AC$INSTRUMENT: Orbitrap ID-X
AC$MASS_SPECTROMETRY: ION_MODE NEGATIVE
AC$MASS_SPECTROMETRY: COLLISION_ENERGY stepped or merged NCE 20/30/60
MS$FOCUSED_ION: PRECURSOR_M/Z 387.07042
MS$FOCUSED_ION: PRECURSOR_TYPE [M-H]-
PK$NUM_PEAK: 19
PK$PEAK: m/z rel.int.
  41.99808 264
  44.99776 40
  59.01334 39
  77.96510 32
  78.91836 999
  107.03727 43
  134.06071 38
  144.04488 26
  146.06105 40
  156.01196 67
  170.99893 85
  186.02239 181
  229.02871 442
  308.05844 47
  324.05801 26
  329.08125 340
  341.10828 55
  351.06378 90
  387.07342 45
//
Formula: C19H21BrN2O2
Smiles: N(Cc1cc2c([nH]c1=O)CCC2)C(=O)C(C)(C)c1ccccc1Br
